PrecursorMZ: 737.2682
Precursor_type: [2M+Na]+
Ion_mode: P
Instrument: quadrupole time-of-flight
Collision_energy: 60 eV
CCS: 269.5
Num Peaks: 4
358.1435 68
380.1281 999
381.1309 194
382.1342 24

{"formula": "C17H21F2NO5", "precursor_ion": "C34H42F4N2NaO10+"}
